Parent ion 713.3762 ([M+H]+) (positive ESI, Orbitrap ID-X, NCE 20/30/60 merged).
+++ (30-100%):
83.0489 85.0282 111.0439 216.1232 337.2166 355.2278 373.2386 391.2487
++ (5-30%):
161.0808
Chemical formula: C36H56O14
What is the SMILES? C12CCC3C(CCC4(C)C(C5=CC(=O)OC5)CCC34O)C1(C)C(O)CC(OC1OC(CO)C(OC3OC(C)C(O)C(OC)C3O)C(O)C1O)C2
